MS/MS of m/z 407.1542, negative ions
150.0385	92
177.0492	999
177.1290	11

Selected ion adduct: [M-H]-
What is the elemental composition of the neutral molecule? C22H24N4O2S
Fragment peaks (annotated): 177.0492 C9H9N2S-, 150.0385 C8H8NS-
Identify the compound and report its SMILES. CCc1ccc2nc(NC(=O)NCC3CC(=O)N(Cc4ccccc4)C3)sc2c1
Instrument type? Bruker timsTOF Pro 2
Energy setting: 40 eV
Collision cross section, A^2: 203.3
